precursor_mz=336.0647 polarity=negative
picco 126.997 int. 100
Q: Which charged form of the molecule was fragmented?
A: [M-H]-
Q: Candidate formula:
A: C16H16ClNO5
Q: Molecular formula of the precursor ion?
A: C16H15ClNO5-
Q: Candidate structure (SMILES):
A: Cc1cc(C(=O)O)oc1C(=O)NCC(C)Oc1cccc(Cl)c1
Q: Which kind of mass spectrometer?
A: Bruker timsTOF Pro 2
Q: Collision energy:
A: 20 eV
Q: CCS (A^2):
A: 199.6
